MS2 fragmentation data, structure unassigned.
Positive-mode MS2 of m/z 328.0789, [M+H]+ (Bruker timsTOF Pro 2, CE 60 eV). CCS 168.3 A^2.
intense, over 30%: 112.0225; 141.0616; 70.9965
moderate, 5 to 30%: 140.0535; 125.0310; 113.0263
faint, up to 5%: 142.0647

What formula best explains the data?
C13H17N3O3S2
Resolved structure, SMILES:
CCCc1nc(CS(=O)CC(=O)Nc2cc(C)on2)cs1
